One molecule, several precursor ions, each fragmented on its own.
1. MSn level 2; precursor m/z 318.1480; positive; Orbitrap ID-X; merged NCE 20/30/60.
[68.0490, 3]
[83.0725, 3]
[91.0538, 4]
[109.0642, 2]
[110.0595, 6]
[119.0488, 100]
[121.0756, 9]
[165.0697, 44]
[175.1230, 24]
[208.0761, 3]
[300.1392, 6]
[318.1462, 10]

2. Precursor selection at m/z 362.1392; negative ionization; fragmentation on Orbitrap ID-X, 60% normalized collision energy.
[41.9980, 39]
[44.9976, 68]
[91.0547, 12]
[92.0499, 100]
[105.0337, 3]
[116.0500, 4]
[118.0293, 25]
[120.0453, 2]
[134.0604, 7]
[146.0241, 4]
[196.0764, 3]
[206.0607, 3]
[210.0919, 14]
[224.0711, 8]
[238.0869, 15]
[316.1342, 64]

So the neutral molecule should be 317.1407 from 318.1480 as [M+H]+, 317.1410 from 362.1392 as [M+HCOO]-.
Give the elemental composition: C21H19NO2. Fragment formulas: from the [M+HCOO]- precursor, 316.1342 C21H18NO2-; 238.0869 C15H12NO2-; 118.0293 C7H4NO-; 92.0499 C6H6N-; 41.9980 CNO-. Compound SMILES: Cc1ccc(C(=O)Nc2cccc(C(O)c3ccccc3)c2)cc1.
